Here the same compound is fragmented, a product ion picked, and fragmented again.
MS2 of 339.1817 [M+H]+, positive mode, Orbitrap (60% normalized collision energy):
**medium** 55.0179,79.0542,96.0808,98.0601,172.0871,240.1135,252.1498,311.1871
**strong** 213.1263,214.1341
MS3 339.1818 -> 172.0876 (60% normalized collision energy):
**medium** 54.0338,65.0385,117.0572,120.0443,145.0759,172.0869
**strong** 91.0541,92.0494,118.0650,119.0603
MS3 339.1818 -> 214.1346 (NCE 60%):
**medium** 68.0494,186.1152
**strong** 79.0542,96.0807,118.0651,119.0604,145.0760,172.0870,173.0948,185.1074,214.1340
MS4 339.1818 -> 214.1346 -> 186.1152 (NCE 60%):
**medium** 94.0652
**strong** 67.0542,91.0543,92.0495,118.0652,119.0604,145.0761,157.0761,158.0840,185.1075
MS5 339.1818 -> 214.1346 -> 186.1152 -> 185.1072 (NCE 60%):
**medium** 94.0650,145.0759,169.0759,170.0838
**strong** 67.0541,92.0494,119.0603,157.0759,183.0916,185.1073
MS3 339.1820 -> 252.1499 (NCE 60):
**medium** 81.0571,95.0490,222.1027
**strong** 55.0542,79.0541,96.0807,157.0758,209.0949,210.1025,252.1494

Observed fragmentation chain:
C19H23N4O2+ -(C9H13NO2)-> C10H10N3+
C19H23N4O2+ -(C6H7NO2)-> C13H16N3+ -(CH2N)-> C12H14N2+ -(H)-> C12H13N2+
C19H23N4O2+ -(C3H5NO2)-> C16H18N3+
{"formula": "C19H22N4O2", "smiles": "O=C1CCCC(C(=O)Nc2ccc(-c3ncc4n3CCCC4)cc2)N1"}
